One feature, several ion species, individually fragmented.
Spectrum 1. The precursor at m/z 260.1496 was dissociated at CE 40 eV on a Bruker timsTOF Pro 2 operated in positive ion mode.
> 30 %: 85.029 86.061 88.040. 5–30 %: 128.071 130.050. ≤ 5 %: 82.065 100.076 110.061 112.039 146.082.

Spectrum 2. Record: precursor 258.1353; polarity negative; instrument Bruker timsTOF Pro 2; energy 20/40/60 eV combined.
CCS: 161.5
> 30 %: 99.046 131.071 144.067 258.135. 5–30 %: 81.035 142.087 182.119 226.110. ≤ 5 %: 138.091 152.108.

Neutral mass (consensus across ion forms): 259.1423 from 260.1496 as [M+H]+; 259.1426 from 258.1353 as [M-H]-
FORMULA: C12H21NO5
FRAGMENTS: from the [M-H]- precursor, 226.110 C11H16NO4-; 144.067 C6H10NO3-; 131.071 C6H11O3-; 99.046 C5H7O2-; 81.035 C5H5O-
SMILES: COC(C)(C)CC(=O)N1CCOC(CC(=O)O)C1
